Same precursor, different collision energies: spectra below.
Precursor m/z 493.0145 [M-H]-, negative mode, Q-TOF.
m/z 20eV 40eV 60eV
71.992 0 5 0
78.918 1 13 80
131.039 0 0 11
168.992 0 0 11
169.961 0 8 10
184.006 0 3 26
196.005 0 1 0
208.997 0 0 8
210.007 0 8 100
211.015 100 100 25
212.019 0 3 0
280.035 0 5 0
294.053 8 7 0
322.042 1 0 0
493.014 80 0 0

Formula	C20H17BrF2N4O2S
Smiles	CN(CC(=O)Nc1nc(-c2ccc(F)c(F)c2)cs1)CC(=O)Nc1ccccc1Br
